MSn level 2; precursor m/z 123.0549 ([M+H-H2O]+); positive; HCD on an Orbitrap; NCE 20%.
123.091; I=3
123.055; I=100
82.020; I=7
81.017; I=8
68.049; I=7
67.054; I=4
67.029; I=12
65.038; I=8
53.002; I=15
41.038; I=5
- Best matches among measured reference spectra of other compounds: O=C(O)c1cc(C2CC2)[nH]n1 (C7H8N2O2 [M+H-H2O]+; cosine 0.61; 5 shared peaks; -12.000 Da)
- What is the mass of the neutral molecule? 140.0586
- MolecularFormula: C6H8N2O2
- What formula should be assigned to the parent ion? C6H7N2O+
- Major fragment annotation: 67.029 C3H3N2+
- Exam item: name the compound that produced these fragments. 5-ethyl-1H-pyrazole-3-carboxylic Acid
- 2D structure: CCc1cc(C(=O)O)n[nH]1
